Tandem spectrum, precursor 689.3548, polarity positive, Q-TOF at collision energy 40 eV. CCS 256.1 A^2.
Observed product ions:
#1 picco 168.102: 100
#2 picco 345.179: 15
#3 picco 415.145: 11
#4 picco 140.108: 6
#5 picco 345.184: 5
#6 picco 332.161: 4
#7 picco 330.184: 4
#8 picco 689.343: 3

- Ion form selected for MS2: [2M+H]+
- Neutral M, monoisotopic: 344.1736
- Deduce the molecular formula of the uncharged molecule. C19H24N2O4
- Any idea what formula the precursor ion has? C38H49N4O8+
- MS2 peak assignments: 168.102 C9H14NO2+; 140.108 C8H14NO+
- Output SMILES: O=C(CN1CCCCCCC1=O)NC1CC(C(=O)O)c2ccccc21
